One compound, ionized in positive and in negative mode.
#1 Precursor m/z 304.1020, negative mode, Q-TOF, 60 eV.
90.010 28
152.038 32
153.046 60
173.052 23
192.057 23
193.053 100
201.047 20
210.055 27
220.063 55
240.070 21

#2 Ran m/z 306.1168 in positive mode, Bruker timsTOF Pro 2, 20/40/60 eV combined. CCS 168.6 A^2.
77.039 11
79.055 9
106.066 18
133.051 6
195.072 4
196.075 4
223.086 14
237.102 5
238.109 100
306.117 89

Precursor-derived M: 305.1093 from 304.1020 as [M-H]-, 305.1095 from 306.1168 as [M+H]+.
{"formula": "C14H13F2N5O", "fragments": "from the [M+H]+ precursor, 133.051 C6H5N4+; 106.066 C7H8N+", "smiles": "Cc1ccc(Nc2ncnc3c2cnn3C)cc1OC(F)F"}
